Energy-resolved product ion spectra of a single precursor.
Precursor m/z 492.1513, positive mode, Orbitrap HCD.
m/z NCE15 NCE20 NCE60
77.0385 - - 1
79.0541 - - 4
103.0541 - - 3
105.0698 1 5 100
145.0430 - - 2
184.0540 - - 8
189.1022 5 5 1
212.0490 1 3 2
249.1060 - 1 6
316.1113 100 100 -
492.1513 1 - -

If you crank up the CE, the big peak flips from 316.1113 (C16H18N3O2S+) to 105.0698 (C8H9+).
What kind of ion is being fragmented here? [M+H]+
Main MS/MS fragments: 316.1113 C16H18N3O2S+; 105.0698 C8H9+
Empirical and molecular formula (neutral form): C25H25N5O2S2
2D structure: CCC(Sc1nc(=O)cc(N)n1CCc1ccccc1)C(=O)Nc1nc(-c2ccccc2)cs1
